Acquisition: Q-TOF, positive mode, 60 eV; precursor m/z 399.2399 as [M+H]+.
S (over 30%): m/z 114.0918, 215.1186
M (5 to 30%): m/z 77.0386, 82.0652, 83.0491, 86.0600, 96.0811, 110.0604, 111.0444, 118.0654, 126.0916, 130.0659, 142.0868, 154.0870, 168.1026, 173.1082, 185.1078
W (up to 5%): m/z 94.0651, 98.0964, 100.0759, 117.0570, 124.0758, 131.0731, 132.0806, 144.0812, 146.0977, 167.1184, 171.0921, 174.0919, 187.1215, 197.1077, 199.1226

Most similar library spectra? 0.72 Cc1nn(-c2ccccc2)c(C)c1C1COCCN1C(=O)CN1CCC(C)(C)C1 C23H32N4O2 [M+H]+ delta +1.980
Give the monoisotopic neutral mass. 398.2318
Neutral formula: C22H30N4O3
Fragment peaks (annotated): 215.1186 C13H15N2O+; 185.1078 C12H13N2+; 173.1082 C11H13N2+; 154.0870 C8H12NO2+; 114.0918 C6H12NO+
Which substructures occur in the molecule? amide, benzene ring, morpholine, pyrazole
Substance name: 6-[3-(3,5-dimethyl-1-phenyl-1H-pyrazol-4-yl)morpholin-4-yl]-N-methyl-6-oxohexanamide
Canonical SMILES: CNC(=O)CCCCC(=O)N1CCOCC1c1c(C)nn(-c2ccccc2)c1C
